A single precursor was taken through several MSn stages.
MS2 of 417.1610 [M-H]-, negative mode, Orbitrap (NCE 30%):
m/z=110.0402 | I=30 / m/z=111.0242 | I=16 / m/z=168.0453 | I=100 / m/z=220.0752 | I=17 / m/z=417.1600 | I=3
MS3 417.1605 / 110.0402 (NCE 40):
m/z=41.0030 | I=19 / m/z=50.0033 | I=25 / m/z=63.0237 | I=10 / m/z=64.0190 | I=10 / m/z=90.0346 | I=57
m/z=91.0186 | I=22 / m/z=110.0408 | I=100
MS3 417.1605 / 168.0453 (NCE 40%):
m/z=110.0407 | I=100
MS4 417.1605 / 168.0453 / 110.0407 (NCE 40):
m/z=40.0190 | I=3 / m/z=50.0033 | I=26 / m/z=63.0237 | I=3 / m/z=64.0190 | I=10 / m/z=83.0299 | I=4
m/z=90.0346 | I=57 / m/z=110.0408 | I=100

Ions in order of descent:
C25H22FN2O3-, minus C14H16FNO2 gives C11H6NO-
FORMULA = C25H23FN2O3
SMILES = COc1ccc(C(CNC(=O)COc2ccc(F)cc2)c2c[nH]c3ccccc23)cc1
NAME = 2-(4-fluorophenoxy)-N-[2-(1H-indol-3-yl)-2-(4-methoxyphenyl)ethyl]acetamide
